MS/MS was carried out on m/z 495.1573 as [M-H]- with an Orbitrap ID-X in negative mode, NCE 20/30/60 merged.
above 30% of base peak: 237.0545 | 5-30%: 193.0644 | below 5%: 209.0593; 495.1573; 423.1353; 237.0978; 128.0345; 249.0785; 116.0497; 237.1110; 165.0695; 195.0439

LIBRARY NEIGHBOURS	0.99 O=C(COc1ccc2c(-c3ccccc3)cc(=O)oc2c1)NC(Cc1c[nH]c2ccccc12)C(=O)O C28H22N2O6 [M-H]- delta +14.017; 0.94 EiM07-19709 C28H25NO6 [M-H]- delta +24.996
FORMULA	C29H24N2O6
FRAGMENTS	237.0545 C15H9O3-, 193.0644 C14H9O-
RDBE	19
CLASS	Phenylpropanoids and polyketides / Neoflavonoids
NAME	EiM07-19711
SMILES	CC(Oc1ccc2c(-c3ccccc3)cc(=O)oc2c1)C(=O)NC(Cc1c[nH]c2ccccc12)C(=O)O
